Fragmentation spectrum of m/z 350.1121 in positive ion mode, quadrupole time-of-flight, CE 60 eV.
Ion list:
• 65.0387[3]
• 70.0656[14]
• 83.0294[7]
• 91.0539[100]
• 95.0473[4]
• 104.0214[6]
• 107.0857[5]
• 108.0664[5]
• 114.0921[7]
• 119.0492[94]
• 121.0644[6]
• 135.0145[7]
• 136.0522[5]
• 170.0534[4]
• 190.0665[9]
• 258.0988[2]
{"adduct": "[M+Na]+", "precursor_ion": "C17H17N3NaO4+", "fragments": "190.0665 C14H8N+, 136.0522 C6H6N3O+, 121.0644 C8H9O+, 119.0492 C8H7O+, 114.0921 C6H12NO+, 104.0214 C3H3N3Na+, 91.0539 C7H7+, 70.0656 C4H8N+", "formula": "C17H17N3O4", "rdbe": "11", "groups": "lactone, amide, benzene ring, pyrrolidine", "smiles": "c12ccccc1CC(C(=O)N1CCCC1c1noc(C)n1)OC2=O", "name": "3-[2-(5-methyl-1,2,4-oxadiazol-3-yl)pyrrolidine-1-carbonyl]-3,4-dihydro-1H-2-benzopyran-1-one"}
